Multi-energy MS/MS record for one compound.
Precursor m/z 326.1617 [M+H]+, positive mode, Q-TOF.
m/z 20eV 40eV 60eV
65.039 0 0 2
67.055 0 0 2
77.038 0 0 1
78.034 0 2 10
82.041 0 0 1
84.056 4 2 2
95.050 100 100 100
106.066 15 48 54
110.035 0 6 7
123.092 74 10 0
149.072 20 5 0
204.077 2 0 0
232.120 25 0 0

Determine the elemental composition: C17H19N5O2. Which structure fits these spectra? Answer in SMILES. Cc1ccc(Cn2nccc2NC(=O)NC(C)c2ccccn2)o1.
